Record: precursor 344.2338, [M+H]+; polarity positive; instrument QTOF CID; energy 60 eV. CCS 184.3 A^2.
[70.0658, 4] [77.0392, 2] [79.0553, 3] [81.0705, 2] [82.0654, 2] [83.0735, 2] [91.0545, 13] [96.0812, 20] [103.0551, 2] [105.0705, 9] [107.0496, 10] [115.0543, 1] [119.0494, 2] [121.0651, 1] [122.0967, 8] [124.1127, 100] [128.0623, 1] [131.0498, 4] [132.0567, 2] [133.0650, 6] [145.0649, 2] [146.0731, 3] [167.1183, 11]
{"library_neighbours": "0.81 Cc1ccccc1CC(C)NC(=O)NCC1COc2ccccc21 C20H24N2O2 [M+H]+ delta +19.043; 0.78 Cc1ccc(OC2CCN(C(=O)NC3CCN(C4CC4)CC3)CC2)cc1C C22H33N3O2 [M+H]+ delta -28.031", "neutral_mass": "343.2260", "formula": "C20H29N3O2", "groups": "tertiary amine; urea; benzene ring; piperidine; pyrrolidine", "name": "1-[(2-cyclobutoxyphenyl)methyl]-3-(octahydroindolizin-7-yl)urea", "smiles": "O=C(NCc1ccccc1OC1CCC1)NC1CCN2CCCC2C1"}
